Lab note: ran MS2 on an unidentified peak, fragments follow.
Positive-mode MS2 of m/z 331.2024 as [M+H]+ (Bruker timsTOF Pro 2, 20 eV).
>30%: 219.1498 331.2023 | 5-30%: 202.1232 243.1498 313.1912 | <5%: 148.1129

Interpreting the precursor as [M+H]+ gives M = 331.2024 - 1.0073, i.e. 330.1951 Da.
Even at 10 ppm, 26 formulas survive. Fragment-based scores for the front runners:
C10H28FN6O3P +2.0 ppm, 100%
C19H26N2O3 +2.4 ppm, 98%
C9H24F2N8O3 +3.6 ppm, 98%
C12H23FN8O2 +7.0 ppm, 98%
Fragment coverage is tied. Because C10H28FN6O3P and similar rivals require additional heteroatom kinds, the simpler C19H26N2O3 is chosen (+2.4 ppm; RDBE 8).
Interpretation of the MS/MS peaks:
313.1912 C19H25N2O2+, loss of water (H2O)
243.1498 C15H19N2O+, loss of C4H8O2
219.1498 C13H19N2O+, loss of C6H8O2
202.1232 C13H16NO+, loss of C6H11NO2
Output: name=N-[2-oxo-1-(2,4,6-trimethylphenyl)pyrrolidin-3-yl]-2-(oxolan-2-yl)acetamide; formula=C19H26N2O3; smiles=Cc1cc(C)c(N2CCC(NC(=O)CC3CCCO3)C2=O)c(C)c1
